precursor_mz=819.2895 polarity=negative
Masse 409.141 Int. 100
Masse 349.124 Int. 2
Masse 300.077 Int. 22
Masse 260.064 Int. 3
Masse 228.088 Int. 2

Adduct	[2M-H]-
Formula	C18H18F4N6O
Precursor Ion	C36H35F8N12O2-
Fragments	300.077 C13H10F4N3O-
Smiles	CCc1nc(CN2CCC(c3nc(-c4ccc(F)cc4)no3)(C(F)(F)F)C2)n[nH]1
Instrument	Bruker timsTOF Pro 2
Collision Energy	20/40/60 eV combined
Ccs	262.4
